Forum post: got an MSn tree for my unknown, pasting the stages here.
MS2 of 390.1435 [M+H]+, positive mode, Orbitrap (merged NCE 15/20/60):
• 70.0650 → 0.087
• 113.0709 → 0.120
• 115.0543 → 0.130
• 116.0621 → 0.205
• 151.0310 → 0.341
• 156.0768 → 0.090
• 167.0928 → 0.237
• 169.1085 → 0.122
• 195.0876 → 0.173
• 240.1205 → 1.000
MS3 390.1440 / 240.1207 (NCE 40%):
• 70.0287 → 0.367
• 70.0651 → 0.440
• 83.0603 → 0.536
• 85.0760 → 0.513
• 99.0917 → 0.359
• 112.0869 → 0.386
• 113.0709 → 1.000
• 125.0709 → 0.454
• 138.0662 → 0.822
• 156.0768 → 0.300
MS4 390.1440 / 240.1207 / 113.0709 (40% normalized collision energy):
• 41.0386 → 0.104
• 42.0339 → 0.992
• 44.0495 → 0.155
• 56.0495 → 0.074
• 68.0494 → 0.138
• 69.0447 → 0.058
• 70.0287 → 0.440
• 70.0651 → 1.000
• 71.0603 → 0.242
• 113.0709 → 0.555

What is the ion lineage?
C17H21ClN7O2+, minus C9H7Cl gives C8H14N7O2+, minus C3H5N5O gives C5H9N2O+
Formula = C17H20ClN7O2
Smiles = N(C(=O)N1CCN(C(=O)Cn2cnnn2)CC1)C1CCc2c(Cl)cccc21
